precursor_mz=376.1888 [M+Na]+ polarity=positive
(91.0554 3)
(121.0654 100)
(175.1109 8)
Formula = C22H27NO3
Precursor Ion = C22H27NNaO3+
Fragments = 175.1109 C12H15O+, 121.0654 C8H9O+, 91.0554 C7H7+
Diagnostic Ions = 91.0554 = benzyl/tropylium
Smiles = COc1ccc(C2(NC(=O)CCc3ccccc3OC)CCCC2)cc1
Instrument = Bruker timsTOF Pro 2
Collision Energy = 60 eV
Ccs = 183.2
